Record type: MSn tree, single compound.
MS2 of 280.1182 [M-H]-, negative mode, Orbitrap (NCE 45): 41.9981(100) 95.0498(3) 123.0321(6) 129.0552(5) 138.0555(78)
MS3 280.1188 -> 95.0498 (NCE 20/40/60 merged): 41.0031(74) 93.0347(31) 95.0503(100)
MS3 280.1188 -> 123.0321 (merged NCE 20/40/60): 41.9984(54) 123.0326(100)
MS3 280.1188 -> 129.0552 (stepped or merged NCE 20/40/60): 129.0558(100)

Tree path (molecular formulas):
C14H18NO5- -(C8H11NO4)-> C6H7O-
C14H18NO5- -(C8H13O3)-> C6H5NO2-
C14H18NO5- -(C8H9NO2)-> C6H9O3-
{"formula": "C14H19NO5", "smiles": "Cc1cc(C(=O)NCC2(C(=O)O)CCOCC2)c(C)o1"}
